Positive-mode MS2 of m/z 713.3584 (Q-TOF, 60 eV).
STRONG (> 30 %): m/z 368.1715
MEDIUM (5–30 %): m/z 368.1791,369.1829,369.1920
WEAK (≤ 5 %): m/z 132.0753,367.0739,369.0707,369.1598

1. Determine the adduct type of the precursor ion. [2M+Na]+
2. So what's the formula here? C19H24FN3O2
3. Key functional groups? amide, benzene ring, piperidine, pyrazole, aryl fluoride
4. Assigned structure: C1(n2cc(C)cn2)CCCN(C(=O)CCCOc2cccc(F)c2)C1
